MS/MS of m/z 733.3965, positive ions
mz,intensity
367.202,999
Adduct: [2M+H]+
Formula: C22H26N2O3
Fragments: 367.202 C22H27N2O3+
Rdbe: 11
Instrument: Bruker timsTOF Pro 2
Collision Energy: 20 eV
Ccs: 276.3
